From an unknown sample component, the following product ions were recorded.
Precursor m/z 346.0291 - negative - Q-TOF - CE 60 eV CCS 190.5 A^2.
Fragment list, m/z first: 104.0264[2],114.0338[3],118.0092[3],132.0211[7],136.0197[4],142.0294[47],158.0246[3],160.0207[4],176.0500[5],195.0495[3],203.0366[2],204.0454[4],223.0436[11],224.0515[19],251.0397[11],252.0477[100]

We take [M-H]-, so the intact neutral weighs 346.0291 + 1.0073 = 347.0364 Da.
Formula: C17H11ClFNO4, +0.9 ppm, RDBE 12 (one of 112 candidates at 10 ppm).
Fragments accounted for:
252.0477 C15H7FNO2-, loss of C2H3ClO2
251.0397 C15H6FNO2-, loss of C2H4ClO2
224.0515 C14H7FNO-, loss of C3H3ClO3
142.0294 C9H4NO-, loss of C8H6ClFO3
Which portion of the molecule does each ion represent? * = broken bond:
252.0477 *Oc1cccc(C=C(*)c2nc3cc(F)ccc3o2)c1
251.0397 *Oc1cccc(C=C(*)c2nc3cc(F)ccc3o2)c1
Solution: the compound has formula C17H11ClFNO4 and SMILES O=C(O)COc1cccc(C=C(Cl)c2nc3cc(F)ccc3o2)c1.
